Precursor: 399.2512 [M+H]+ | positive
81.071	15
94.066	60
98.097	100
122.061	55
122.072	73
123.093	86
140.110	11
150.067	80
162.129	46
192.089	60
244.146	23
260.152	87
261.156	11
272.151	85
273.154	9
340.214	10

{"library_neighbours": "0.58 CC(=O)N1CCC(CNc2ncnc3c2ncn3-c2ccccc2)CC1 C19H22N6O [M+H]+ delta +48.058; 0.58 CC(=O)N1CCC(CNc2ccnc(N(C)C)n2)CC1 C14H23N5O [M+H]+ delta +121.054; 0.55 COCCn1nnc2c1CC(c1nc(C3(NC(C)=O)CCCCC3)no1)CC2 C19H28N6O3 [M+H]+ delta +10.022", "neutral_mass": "398.2430", "formula": "C21H30N6O2", "fragments": "272.151 C14H18N5O+, 260.152 C13H18N5O+, 150.067 C7H8N3O+, 123.093 C7H11N2+, 98.097 C6H12N+", "smiles": "CC(=O)NC1(c2noc(C3CCc4nnn(C5CCCC5)c4C3)n2)CCCCC1", "instrument": "Bruker timsTOF Pro 2", "collision_energy": "40 eV", "ccs": "192.0"}
